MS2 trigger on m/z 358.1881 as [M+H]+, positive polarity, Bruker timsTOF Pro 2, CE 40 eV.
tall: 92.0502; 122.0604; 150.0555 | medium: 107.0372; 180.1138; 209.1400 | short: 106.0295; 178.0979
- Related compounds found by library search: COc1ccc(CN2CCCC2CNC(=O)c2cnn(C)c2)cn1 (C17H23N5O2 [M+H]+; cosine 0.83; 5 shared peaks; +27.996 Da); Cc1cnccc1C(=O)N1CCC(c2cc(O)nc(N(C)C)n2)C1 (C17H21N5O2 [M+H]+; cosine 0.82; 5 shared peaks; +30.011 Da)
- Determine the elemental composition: C18H23N5O3
- Peak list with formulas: 209.1400 C10H17N4O+; 180.1138 C9H14N3O+; 178.0979 C9H12N3O+; 150.0555 C8H8NO2+; 122.0604 C7H8NO+; 92.0502 C6H6N+
- Please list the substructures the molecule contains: amide, methoxy, pyridine, pyrrolidine, pyrimidine
- Assigned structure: COc1cncc(C(=O)N2CCC(c3cc(O)nc(N(C)C)n3)C2)c1C
